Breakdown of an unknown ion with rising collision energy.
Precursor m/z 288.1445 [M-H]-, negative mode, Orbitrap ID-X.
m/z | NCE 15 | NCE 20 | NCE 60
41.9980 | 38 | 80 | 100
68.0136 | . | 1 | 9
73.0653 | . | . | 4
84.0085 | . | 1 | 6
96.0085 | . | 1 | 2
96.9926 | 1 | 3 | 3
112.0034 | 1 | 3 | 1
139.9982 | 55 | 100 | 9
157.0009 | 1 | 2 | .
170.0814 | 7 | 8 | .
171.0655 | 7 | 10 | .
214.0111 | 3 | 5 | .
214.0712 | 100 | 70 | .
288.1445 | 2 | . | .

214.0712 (C9H12NO5-) rules the low-energy spectrum, and 41.9980 (CNO-) rules the high-energy one.
FRAGMENTS: 214.0712 C9H12NO5-, 139.9982 C5H2NO4-, 41.9980 CNO-
FORMULA: C13H23NO6
CLASS: Organic acids and derivatives / Carboxylic acids and derivatives
SMILES: CC(C)(C)OC(=O)NC(CC(=O)O)C(=O)OC(C)(C)C
NAME: Boc-d-asp-otbu
